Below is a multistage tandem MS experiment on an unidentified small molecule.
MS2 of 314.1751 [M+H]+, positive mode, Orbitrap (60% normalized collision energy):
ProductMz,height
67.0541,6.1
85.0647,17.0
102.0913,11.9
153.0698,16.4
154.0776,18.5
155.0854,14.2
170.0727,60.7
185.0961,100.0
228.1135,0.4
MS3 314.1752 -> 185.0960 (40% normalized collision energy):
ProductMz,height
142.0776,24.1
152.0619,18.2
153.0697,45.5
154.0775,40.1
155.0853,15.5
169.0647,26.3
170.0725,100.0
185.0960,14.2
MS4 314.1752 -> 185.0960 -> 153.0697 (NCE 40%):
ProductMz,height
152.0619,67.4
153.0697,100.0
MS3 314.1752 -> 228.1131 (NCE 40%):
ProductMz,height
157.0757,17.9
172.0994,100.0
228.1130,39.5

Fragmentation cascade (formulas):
C19H24NO3+ -(C6H11NO2)-> C13H13O+ -(CH4O)-> C12H9+
{"formula": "C19H23NO3", "smiles": "COc1ccc2cc(C(C)C(=O)NCC3CCCO3)ccc2c1"}
